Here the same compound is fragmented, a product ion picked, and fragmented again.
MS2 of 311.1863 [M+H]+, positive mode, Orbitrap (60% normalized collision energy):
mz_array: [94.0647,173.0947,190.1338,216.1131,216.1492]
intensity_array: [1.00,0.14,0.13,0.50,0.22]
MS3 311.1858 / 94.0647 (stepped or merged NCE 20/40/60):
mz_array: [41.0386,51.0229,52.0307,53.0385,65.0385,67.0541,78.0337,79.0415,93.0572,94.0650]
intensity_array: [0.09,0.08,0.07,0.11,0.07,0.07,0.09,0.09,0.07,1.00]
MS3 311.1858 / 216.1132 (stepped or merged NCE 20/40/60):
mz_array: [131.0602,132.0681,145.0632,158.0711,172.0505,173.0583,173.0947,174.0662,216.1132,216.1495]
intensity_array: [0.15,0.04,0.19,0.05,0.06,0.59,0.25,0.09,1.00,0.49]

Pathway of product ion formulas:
C18H23N4O+, minus C12H15N3O gives C6H8N+
C18H23N4O+, minus C6H9N gives C12H14N3O+
Question: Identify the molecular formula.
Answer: C18H22N4O
Question: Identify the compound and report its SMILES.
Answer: CC(C)Cc1nc2ccc(NC(=O)C(C)n3cccc3)cc2[nH]1
